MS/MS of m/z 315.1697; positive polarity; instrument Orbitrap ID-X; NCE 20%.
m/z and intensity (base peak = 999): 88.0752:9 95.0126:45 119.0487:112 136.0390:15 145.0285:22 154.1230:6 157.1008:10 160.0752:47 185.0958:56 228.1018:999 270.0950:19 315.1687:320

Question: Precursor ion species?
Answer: [M+H]+
Question: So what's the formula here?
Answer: C18H22N2O3
Question: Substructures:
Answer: amide; tertiary amine; benzene ring; morpholine; furan
Question: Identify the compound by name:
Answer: N-(2-morpholino-2-(p-tolyl)ethyl)furan-2-carboxamide
Question: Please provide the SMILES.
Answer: Cc1ccc(C(CNC(=O)c2ccco2)N2CCOCC2)cc1
